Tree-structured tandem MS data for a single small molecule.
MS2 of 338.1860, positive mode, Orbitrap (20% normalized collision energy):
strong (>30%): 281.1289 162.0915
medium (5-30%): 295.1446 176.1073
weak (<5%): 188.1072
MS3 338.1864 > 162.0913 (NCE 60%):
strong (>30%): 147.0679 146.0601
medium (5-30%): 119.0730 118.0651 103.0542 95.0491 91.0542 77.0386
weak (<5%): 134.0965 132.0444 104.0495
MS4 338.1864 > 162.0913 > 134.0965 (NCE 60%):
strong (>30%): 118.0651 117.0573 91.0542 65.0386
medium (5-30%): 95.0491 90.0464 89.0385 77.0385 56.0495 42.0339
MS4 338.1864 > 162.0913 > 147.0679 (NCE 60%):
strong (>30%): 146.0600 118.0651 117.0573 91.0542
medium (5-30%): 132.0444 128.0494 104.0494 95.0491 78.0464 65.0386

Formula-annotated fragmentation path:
C20H24N3O2+ -(C10H12N2O)-> C10H12NO+ -(CO)-> C9H12N+
C20H24N3O2+ -(C10H12N2O)-> C10H12NO+ -(CH3)-> C9H9NO+
Q: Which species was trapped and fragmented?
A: [M+H]+
Q: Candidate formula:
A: C20H23N3O2
Q: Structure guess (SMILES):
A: CN1CCC2(C)c3cc(OC(=O)Nc4ccccc4)ccc3N(C)C12
Q: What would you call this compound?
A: Phenserine
